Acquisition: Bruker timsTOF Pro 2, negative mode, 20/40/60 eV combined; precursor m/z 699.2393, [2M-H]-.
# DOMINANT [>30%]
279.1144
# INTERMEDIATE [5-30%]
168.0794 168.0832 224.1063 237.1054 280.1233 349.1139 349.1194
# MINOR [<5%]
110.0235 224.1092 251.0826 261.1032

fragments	279.1144 C17H15N2O2-
formula	C18H17F3N2O2
smiles	Cc1ccc(-c2cncc(C(=O)N3CCC(O)(C(F)(F)F)C3)c2)cc1
